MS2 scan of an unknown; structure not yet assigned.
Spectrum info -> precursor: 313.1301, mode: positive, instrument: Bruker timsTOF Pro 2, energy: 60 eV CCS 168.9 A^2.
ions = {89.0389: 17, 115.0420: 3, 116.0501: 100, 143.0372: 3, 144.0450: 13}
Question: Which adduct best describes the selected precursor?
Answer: [M+H]+
Question: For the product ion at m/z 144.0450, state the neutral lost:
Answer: C7H11N3O2
Question: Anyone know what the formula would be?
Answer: C16H16N4O3
Question: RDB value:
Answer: 11
Question: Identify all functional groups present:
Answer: amide, benzene ring, indole, pyrazole
Question: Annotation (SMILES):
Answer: O=C(NC1COCC1Oc1cn[nH]c1)c1cccc2cc[nH]c12
